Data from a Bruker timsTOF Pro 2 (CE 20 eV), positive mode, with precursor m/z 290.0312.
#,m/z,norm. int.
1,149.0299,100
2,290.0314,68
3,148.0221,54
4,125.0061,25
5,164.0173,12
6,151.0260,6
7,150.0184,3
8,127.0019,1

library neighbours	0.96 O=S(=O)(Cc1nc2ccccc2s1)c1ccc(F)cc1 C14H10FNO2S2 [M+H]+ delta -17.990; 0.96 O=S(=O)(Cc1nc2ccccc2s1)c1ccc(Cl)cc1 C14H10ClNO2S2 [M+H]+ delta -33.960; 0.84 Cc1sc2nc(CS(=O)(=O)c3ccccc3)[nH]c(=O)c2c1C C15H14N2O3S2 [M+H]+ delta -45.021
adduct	[M+H]+
formula	C14H11NO2S2
fragments	149.0299 C8H7NS+; 148.0221 C8H6NS+; 125.0061 C6H5OS+
smiles	c1cccc2nc(CS(=O)(=O)c3ccccc3)sc12
